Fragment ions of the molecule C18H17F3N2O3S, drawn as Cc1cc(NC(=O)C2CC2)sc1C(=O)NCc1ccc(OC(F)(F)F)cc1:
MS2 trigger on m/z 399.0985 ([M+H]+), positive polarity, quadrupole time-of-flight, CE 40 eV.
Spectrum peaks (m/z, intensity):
69.034(0.022) 109.046(0.031) 114.038(0.161) 140.017(0.204) 175.037(1.000) 208.043(0.062)
CCS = 197.0
